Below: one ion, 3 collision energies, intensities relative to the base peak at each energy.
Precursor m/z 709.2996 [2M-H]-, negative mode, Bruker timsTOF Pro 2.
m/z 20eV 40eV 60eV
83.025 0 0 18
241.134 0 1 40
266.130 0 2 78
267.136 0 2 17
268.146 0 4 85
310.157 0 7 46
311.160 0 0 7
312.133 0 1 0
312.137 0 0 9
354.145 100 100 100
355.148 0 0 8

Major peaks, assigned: 354.145 C19H20N3O4-; 310.157 C18H20N3O2-; 268.146 C16H18N3O-; 266.130 C16H16N3O-; 83.025 C3H3N2O-
So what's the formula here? C19H21N3O4
Report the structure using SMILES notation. Cc1nc(-c2cccc(C(=O)N3C(C(=O)O)CC4CCCCC43)c2)no1
